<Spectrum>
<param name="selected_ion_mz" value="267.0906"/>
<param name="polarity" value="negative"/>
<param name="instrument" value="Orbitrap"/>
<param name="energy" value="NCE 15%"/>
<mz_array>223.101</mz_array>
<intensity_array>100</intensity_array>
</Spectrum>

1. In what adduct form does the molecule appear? [M-H]-
2. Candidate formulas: C13H17ClN2O2 (+0.1 ppm), C6H17ClN8S (-2.5 ppm), C8H18Cl2N6 (+3.3 ppm), C9H18FN2O4P (-3.5 ppm), C10H18ClFN2O3 (-4.2 ppm); 11 CHNOPSFCl formulas within 5 ppm
3. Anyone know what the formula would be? C13H17ClN2O2
4. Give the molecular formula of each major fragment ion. 223.101 C12H16ClN2-
5. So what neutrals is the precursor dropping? CO2 (carbon dioxide) to 223.101
6. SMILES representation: CN1CCN(C(C(=O)O)c2cccc(Cl)c2)CC1
